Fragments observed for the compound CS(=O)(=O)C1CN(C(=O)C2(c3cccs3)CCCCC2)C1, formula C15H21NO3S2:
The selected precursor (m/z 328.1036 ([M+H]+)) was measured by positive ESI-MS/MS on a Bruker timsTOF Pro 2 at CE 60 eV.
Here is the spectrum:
  79.0555,4%
  81.0707,6%
  97.0113,100%
  123.0270,8%
CCS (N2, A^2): 172.5
